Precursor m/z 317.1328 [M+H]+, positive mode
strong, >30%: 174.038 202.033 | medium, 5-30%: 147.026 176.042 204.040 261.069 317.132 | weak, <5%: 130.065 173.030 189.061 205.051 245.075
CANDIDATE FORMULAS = C12H23F3N2S2 (+0.2 ppm), C14H21FN2O3S (-0.5 ppm), C14H18F6O (-2.1 ppm), C17H20N2O2S (+3.1 ppm), C14H21F5S (-9.1 ppm); 52 CHNOPSFCl formulas within 10 ppm
FORMULA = C17H20N2O2S
PRECURSOR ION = C17H21N2O2S+
RDBE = 9
SMILES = Cc1nc(-c2ccsc2)ccc1C(=O)N1CCOCC1(C)C
INSTRUMENT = Bruker timsTOF Pro 2
COLLISION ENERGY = 40 eV
CCS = 179.7
